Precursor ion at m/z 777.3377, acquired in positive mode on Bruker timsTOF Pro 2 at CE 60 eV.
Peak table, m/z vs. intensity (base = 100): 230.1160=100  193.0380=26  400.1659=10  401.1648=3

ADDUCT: [2M+Na]+
FORMULA: C22H23N3O3
SMILES: COc1ccc(C2CCCN2C(=O)Nc2cccc3cccnc23)cc1OC
